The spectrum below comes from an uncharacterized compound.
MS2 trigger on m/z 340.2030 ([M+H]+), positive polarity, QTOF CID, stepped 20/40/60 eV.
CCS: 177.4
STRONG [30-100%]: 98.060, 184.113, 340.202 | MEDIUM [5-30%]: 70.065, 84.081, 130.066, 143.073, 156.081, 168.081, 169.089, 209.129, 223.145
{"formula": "C20H25N3O2", "smiles": "CC(=O)N1CCC(C(=O)N2CCCCC2c2cc3ccccc3[nH]2)C1", "name": "1-{3-[2-(1H-indol-2-yl)piperidine-1-carbonyl]pyrrolidin-1-yl}ethan-1-one"}
